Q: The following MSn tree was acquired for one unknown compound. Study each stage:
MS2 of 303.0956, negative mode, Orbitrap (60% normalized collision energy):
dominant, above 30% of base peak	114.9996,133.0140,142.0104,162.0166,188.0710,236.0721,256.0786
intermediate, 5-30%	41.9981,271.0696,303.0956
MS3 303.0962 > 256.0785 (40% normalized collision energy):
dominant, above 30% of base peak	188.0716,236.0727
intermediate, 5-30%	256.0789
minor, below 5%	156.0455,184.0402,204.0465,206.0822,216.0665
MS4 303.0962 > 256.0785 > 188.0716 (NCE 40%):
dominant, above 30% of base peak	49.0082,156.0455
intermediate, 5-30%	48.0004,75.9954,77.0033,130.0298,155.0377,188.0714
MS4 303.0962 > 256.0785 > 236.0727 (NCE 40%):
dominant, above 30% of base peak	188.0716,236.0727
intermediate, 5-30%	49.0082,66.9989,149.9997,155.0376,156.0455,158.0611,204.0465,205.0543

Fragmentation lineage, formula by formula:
C13H14F3N2O3- -(CH2FN)-> C12H12F2NO3- -(CH2F2O)-> C11H10NO2-
C13H14F3N2O3- -(CH2FN)-> C12H12F2NO3- -(FH)-> C12H11FNO3-
What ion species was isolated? [M-H]-. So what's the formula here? C13H15F3N2O3. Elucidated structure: COC1CCN(C(=O)c2cc(C(F)(F)F)c[nH]c2=O)CC1.
